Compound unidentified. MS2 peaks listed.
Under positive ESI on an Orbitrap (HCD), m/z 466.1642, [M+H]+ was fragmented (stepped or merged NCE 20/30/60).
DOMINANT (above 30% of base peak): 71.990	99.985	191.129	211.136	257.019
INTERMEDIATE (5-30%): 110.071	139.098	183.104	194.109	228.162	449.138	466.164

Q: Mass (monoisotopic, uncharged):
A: 465.1559
Q: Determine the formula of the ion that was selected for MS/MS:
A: C20H23F3N7OS+
Q: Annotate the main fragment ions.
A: 211.136 C10H16FN4+; 194.109 C10H13FN3+; 191.129 C10H15N4+; 183.104 C8H12FN4+; 139.098 C6H11N4+
Q: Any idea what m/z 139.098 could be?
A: C6H11N4+
Q: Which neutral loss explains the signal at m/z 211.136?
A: C10H7F2N3OS
Q: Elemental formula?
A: C20H22F3N7OS
Q: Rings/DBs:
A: 12
Q: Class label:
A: Azoles / Thiazoles
Q: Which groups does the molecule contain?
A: amide, primary amine, aniline nitrogen, benzene ring, pyrazole, thiazole, aryl fluoride
Q: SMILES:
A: Cn1ncc(NC(=O)c2nc(-c3c(F)cccc3F)sc2N)c1N1CCC(N)C(F)CC1
